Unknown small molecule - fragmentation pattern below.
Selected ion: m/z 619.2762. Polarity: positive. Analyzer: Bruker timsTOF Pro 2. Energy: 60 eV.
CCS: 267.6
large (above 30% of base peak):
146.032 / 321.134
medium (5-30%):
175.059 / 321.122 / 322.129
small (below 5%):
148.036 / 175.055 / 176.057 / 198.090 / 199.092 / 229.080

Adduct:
[2M+Na]+
Formula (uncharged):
C16H18N4O2
What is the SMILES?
Cn1ccc(NC(=O)N2CC=C(c3ccc(O)cc3)CC2)n1
Structure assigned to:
4-(4-hydroxyphenyl)-N-(1-methyl-1H-pyrazol-3-yl)-1,2,3,6-tetrahydropyridine-1-carboxamide
